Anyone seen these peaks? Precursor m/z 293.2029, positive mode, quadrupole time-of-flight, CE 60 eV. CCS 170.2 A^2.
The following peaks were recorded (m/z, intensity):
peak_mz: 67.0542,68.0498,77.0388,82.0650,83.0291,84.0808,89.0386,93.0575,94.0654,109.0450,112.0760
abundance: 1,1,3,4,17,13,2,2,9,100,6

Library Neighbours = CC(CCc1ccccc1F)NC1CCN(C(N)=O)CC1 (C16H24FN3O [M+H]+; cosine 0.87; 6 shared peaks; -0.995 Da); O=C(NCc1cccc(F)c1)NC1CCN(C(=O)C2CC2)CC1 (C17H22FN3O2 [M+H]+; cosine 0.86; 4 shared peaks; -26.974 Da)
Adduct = [M+H]+
Formula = C17H25FN2O
Precursor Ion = C17H26FN2O+
Diagnostic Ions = 109.0450 = fluorobenzyl, 84.0808 = tetrahydropyridinium (piperidine type), 77.0388 = phenyl
Rdbe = 6
Name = 1-[4-(3-fluorophenyl)butan-2-yl]-N-methylpiperidine-4-carboxamide
Smiles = C1CC(C(=O)NC)CCN1C(C)CCc1cccc(F)c1
